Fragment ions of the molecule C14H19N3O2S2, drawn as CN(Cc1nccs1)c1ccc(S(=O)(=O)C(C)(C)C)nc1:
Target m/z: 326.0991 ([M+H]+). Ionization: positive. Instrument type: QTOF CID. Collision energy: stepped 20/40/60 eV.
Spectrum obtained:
92.0493 2
98.0061 52
99.0139 88
133.0763 6
151.0872 5
154.0201 3
179.0819 9
252.0265 100
254.0226 11
270.0370 21
326.0995 12
Ion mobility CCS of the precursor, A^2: 175.1
